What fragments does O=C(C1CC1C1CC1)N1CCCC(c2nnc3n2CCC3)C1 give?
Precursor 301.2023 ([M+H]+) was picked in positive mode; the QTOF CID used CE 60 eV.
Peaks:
- DOMINANT, over 30%: 136.087 [C7H10N3+] / 164.119 [C9H14N3+]
- INTERMEDIATE, 5 to 30%: 77.038 [C6H5+] / 79.054 [C6H7+] / 81.070 [C6H9+] / 122.071 [C6H8N3+] / 123.079 [C8H11O+] / 124.087 [C6H10N3+] / 148.088 [C8H10N3+] / 150.103 [C8H12N3+] / 162.103 [C9H12N3+] / 176.119 [C10H14N3+] / 193.145 [C10H17N4+]
- MINOR, up to 5%: 67.054 [C5H7+] / 70.065 [C4H8N+] / 108.055 [C5H6N3+]
CCS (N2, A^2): 173.1
